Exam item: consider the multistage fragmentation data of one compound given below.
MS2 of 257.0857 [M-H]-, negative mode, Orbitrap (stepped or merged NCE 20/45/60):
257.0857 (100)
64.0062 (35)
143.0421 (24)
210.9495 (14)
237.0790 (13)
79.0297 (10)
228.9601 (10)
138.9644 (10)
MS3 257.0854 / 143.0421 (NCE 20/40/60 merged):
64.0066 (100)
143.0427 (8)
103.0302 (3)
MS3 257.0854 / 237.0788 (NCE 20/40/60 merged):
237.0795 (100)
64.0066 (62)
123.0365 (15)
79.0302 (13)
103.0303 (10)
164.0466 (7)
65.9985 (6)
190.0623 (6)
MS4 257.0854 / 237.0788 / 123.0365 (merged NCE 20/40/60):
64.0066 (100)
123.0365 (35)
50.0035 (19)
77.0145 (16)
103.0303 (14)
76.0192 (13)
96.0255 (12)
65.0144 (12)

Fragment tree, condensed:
C10H11F2N4O2-, minus FH gives C10H10FN4O2-
Neutral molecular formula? C10H12F2N4O2
Give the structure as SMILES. Cn1c(NCC(C)(F)F)c(C#N)c(=O)n(C)c1=O
